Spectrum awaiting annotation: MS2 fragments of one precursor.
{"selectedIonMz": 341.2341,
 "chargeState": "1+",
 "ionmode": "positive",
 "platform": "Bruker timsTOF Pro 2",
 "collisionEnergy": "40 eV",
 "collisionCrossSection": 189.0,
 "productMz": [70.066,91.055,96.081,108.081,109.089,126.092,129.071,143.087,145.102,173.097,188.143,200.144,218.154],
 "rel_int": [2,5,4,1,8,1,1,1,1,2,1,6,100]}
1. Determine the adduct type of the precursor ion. [M+H]+
2. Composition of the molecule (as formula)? C20H28N4O
3. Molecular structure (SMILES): C(c1nnc2n1CCCC2)N1CCC(CO)(Cc2ccccc2)CC1
4. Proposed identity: [4-benzyl-1-({5H,6H,7H,8H-[1,2,4]triazolo[4,3-a]pyridin-3-yl}methyl)piperidin-4-yl]methanol
